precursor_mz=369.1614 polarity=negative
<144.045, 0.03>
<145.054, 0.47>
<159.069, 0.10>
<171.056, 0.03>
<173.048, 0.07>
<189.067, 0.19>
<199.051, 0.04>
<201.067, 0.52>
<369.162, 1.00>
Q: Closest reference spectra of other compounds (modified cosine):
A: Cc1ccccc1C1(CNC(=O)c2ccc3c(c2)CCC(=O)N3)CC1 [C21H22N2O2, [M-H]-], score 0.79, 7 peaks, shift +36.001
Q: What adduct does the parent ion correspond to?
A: [M-H]-
Q: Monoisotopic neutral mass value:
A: 370.1681
Q: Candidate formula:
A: C24H22N2O2
Q: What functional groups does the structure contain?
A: amide, lactam, benzene ring
Q: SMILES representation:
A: O=C1CCc2cc(C(=O)NCC(c3ccccc3)c3ccccc3)ccc2N1
Q: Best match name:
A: N-(2,2-diphenylethyl)-2-oxo-1,2,3,4-tetrahydroquinoline-6-carboxamide
Q: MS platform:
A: Bruker timsTOF Pro 2
Q: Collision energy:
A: 20/40/60 eV combined
Q: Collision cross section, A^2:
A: 205.3
